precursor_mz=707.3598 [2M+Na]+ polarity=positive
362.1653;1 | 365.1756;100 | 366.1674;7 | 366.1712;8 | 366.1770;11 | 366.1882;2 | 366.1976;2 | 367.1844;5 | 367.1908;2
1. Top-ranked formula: C19H23FN4O
2. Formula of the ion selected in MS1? C38H46F2N8NaO2+
3. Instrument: Bruker timsTOF Pro 2
4. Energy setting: 40 eV
5. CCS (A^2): 270.5
